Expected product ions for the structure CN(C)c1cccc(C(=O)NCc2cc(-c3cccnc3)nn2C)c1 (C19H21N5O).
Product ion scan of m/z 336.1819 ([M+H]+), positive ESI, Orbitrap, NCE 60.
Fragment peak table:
30-100%: 172.0868 [C10H10N3+]
5-30%: 320.1507 [C18H18N5O+],160.0868 [C9H10N3+],148.0756 [C9H10NO+],120.0806 [C8H10N+],107.0728 [C7H9N+]
0-5%: 187.0979 [C10H11N4+],163.0865 [C9H11N2O+],145.0759 [C9H9N2+],143.0602 [C9H7N2+],134.0599 [C8H8NO+],106.0650 [C7H8N+]
